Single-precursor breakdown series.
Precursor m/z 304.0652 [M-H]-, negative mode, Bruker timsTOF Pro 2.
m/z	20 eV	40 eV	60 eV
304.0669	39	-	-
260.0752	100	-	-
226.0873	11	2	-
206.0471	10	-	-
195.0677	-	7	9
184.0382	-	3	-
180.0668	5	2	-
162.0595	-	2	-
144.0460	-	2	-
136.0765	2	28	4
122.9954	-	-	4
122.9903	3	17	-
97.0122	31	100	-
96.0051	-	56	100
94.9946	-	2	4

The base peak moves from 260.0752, C14H14NO2S-, at the lowest energy to 96.0051, C5H4S-, at the highest.
Empirical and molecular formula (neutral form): C15H15NO4S. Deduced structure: COCc1cc(NC(=O)Cc2cccs2)cc(C(=O)O)c1.
